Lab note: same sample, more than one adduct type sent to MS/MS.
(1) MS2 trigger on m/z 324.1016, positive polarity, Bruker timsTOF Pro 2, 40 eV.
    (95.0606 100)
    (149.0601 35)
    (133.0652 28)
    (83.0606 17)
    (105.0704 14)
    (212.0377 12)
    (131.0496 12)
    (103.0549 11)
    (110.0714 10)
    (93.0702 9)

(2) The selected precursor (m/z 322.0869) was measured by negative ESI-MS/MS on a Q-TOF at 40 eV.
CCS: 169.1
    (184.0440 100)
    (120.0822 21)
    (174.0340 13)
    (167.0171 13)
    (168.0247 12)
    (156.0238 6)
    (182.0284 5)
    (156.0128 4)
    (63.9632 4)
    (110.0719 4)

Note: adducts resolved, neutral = 323.0943 from 324.1016 as [M+H]+; 323.0942 from 322.0869 as [M-H]-.
Which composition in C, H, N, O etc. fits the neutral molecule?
C14H17N3O4S
Peak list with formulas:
from the [M-H]- precursor, 184.0440 C8H10NO2S-; 182.0284 C8H8NO2S-; 174.0340 C5H8N3O2S-; 167.0171 C8H7O2S-; 156.0238 C5H6N3OS-
2D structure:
C(=O)(O)c1cc(S(=O)(=O)NCc2cnn(C)c2)ccc1CC
